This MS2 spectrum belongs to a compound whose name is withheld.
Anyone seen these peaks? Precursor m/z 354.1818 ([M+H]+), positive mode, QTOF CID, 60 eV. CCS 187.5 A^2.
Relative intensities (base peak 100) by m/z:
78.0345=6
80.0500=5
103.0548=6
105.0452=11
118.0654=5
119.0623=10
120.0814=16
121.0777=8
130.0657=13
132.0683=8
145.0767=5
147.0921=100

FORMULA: C20H23N3O3
SMILES: O=C(c1cc(N2CCCC2)ccn1)N1CCOC(c2cccc(O)c2)C1
